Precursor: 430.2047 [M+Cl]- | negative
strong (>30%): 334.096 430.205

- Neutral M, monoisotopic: 395.2355
- Anyone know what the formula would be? C19H33N5O2S
- SMILES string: CC(C)(C)c1nnc(CNC(=O)NCC2(N3CCOCC3)CCCCC2)s1
- Instrument: Orbitrap ID-X
- Energy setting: 15% (normalized)
